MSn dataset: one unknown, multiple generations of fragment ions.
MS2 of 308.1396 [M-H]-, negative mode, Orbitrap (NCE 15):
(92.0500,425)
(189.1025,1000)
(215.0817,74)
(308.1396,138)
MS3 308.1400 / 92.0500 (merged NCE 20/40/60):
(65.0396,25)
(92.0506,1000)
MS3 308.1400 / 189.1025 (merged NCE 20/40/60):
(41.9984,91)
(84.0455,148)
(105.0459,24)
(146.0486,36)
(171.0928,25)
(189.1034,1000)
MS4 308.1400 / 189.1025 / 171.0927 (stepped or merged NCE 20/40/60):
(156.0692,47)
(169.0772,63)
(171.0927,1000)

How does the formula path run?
C18H18N3O2-, minus C12H12N2O2 gives C6H6N-
C18H18N3O2-, minus C7H5NO gives C11H13N2O-, minus H2O gives C11H11N2-
Question: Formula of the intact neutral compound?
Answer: C18H19N3O2
Question: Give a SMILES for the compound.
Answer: Cc1ccc(NC(=O)Nc2ccccc2)cc1N1CCCC1=O
